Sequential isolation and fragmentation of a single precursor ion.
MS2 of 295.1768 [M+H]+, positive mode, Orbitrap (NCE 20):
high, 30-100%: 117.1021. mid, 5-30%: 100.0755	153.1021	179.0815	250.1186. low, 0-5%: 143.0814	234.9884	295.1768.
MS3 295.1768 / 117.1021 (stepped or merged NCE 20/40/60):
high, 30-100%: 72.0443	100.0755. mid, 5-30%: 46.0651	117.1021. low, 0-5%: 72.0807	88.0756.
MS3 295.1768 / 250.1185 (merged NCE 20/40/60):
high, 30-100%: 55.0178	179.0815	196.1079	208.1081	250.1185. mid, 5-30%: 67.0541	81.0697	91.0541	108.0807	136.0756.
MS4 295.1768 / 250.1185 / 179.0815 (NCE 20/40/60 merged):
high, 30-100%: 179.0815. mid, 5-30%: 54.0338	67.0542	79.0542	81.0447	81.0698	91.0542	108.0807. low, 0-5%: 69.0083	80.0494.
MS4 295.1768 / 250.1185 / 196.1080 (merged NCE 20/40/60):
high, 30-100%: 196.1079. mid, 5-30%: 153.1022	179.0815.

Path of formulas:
C14H23N4O3+, minus C9H10N2O2 gives C5H13N2O+
C14H23N4O3+, minus C2H7N gives C12H16N3O3+, minus C3H5NO gives C9H11N2O2+
C14H23N4O3+, minus C2H7N gives C12H16N3O3+, minus C3H2O gives C9H14N3O2+
{"formula": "C14H22N4O3", "smiles": "CN(C)C(=O)CCNC(=O)Nc1noc2c1CCCCC2"}
